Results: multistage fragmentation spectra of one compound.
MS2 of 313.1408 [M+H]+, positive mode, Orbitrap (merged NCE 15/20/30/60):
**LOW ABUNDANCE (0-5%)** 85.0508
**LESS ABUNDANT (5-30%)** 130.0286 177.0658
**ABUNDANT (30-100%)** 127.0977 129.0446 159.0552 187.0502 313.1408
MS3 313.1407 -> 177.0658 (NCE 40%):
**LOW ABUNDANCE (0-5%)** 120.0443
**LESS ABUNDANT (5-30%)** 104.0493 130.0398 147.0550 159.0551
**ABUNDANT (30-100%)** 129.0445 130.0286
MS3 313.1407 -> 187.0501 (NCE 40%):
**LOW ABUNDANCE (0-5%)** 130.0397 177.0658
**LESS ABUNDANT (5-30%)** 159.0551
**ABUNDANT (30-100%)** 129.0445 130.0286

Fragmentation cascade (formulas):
C15H17N6O2+ -(C5H10N4)-> C10H7N2O2+
Predicted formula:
C15H16N6O2
Structural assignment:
CC(C)c1nc(NC(=O)Cn2cnc3ccccc3c2=O)n[nH]1
